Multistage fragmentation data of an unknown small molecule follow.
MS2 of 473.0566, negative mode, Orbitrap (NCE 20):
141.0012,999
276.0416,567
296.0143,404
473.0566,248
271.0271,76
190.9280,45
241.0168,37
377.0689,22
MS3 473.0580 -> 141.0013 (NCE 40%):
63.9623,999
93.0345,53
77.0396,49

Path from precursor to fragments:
C22H18ClN2O6S- -(C16H13ClN2O4)-> C6H5O2S-
1. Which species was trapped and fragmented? [M-H]-
2. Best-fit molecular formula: C22H19ClN2O6S
3. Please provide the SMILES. COc1ccc(Cl)cc1N(CC(=O)Nc1ccc2c(c1)OCO2)S(=O)(=O)c1ccccc1
